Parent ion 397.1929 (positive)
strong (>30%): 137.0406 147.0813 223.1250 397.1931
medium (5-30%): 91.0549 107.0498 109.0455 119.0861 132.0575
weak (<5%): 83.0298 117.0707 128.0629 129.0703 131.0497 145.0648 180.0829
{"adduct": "[M+H]+", "neutral_mass": "396.1849", "formula": "C23H25FN2O3", "precursor_ion": "C23H26FN2O3+", "fragments": "223.1250 C12H16FN2O+; 137.0406 C8H6FO+; 109.0455 C7H6F+", "smiles": "Cc1ccc(C(=O)N2CCN(C(=O)C3CCCc4c(O)cccc43)CC2)cc1F", "instrument": "Bruker timsTOF Pro 2", "collision_energy": "stepped 20/40/60 eV", "ccs": "201.0"}
